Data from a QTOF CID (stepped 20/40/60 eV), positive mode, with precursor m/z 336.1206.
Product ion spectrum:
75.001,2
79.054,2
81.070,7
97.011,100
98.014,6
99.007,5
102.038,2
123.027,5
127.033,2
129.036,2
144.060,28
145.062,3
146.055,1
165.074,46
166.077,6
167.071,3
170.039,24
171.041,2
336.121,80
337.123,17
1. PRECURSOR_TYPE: [M+H]+
2. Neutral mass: 335.1126
3. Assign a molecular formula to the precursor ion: C16H22N3OS2+
4. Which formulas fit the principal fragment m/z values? 165.074 C10H13S+, 144.060 C5H10N3S+, 97.011 C5H5S+
5. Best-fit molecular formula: C16H21N3OS2
6. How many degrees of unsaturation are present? 8
7. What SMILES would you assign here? CC(C)c1nnc(NC(=O)C2(c3cccs3)CCCCC2)s1
8. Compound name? N-[5-(propan-2-yl)-1,3,4-thiadiazol-2-yl]-1-(thiophen-2-yl)cyclohexane-1-carboxamide
